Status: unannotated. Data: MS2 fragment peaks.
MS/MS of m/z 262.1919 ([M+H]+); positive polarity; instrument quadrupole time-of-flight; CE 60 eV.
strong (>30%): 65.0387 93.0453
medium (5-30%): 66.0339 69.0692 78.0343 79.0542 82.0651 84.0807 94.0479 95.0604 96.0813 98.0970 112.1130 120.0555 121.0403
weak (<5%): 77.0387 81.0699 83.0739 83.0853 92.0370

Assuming [M+H]+, subtracting the adduct gives 262.1919 - 1.0073 = 261.1846 Da for the neutral.
Tolerance 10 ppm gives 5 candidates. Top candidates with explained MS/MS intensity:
C15H23N3O +2.0 ppm, 98%
C12H24FN3O2 -2.4 ppm, 23%
C13H28NO2P -4.4 ppm, 51%
C14H28ClNO -5.0 ppm, 16%
C8H20FN9 +7.9 ppm, 56%
The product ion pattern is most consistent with C15H23N3O (mass error +2.0 ppm, RDBE 6).
Fragments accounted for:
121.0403 C6H5N2O+, loss of C9H19N
120.0555 C6H6N3+, loss of C9H18O
112.1130 C7H14N+, loss of C8H10N2O
98.0970 C6H12N+, loss of C9H12N2O
96.0813 C6H10N+, loss of C9H14N2O
95.0604 C5H7N2+, loss of C10H17NO
93.0453 C5H5N2+, loss of C10H19NO
69.0692 C5H9+, loss of C10H15N3O
66.0339 C4H4N+, loss of C11H20N2O
Annotation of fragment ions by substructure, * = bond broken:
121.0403 *C(=O)c1ccc(C)nn1
95.0604 *c1ccc(C)nn1
93.0453 *c1ccc(C)nn1
69.0692 *C(*)(CC)CC
The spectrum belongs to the C15H23N3O compound CCC1(CC)CCCN(C(=O)c2ccc(C)nn2)C1.
